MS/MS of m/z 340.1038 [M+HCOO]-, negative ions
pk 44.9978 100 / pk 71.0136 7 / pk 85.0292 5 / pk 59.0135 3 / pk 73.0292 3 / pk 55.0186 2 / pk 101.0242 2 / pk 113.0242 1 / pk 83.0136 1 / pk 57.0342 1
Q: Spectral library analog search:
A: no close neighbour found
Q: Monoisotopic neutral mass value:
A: 295.1056
Q: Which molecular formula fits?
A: C14H17NO6
Q: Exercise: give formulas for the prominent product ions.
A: 85.0292 C4H5O2-, 71.0136 C3H3O2-, 44.9978 CHO2-
Q: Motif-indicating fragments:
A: 59.0135 = acetate or sugar cross-ring ion
Q: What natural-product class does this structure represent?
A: Amino acids and Peptides; Amino acid glycosides
Q: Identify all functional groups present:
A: alcohol, nitrile, glycoside, benzene ring
Q: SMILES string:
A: N#CC(OC1OC(CO)C(O)C(O)C1O)c1ccccc1
Q: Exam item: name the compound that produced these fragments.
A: Prulaurasin
Q: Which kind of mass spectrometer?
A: Orbitrap ID-X
Q: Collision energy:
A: 60% (normalized)
